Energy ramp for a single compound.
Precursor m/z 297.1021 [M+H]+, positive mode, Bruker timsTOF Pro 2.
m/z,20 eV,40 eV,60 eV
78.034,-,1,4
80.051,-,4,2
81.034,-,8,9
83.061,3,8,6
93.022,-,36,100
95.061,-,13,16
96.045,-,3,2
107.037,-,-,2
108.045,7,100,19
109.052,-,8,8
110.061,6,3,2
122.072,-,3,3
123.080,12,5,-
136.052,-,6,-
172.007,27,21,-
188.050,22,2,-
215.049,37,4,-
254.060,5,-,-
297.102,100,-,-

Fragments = 215.049 C8H11N2O3S+; 188.050 C6H10N3O2S+; 172.007 C6H6NO3S+; 108.045 C6H6NO+; 95.061 C5H7N2+
Formula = C12H16N4O3S
Smiles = COc1ccc(S(=O)(=O)NCCn2cc(C)cn2)cn1
